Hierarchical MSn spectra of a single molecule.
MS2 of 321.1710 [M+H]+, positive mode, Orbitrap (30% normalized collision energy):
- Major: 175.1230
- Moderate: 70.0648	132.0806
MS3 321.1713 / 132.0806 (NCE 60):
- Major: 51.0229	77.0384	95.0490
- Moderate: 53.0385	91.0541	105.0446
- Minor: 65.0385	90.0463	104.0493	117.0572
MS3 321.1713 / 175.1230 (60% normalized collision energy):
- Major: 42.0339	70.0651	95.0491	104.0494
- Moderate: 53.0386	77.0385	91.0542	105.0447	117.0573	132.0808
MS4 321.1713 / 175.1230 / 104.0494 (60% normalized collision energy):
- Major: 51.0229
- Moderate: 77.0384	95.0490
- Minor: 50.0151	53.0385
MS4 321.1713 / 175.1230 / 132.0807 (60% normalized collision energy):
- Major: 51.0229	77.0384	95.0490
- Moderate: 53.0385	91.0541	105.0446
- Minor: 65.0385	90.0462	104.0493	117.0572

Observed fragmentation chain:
C19H21N4O+, minus C10H11N3O gives C9H10N+
C19H21N4O+, minus C8H6N2O gives C11H15N2+, minus C4H9N gives C7H6N+
C19H21N4O+, minus C8H6N2O gives C11H15N2+, minus C2H5N gives C9H10N+
- what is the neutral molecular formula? C19H20N4O
- Write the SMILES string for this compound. c1ccc(-c2nnc(CN3CCN(c4ccccc4)CC3)o2)cc1
